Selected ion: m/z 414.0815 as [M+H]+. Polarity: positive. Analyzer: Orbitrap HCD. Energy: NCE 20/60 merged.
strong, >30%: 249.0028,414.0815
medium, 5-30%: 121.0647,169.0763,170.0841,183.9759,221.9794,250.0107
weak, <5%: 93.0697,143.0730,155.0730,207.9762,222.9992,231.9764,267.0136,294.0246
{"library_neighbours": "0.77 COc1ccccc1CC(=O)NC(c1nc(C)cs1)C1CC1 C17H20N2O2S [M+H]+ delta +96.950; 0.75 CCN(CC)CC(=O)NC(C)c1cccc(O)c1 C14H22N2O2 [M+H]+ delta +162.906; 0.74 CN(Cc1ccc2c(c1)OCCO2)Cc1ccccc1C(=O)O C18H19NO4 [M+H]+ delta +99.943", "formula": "C20H20BrN3O2", "name": "(Rac)-NMDAR antagonist 1", "smiles": "O=C(NCCc1ccc(O)cc1)C1CCC2=Nc3ccc(Br)cc3CN21"}
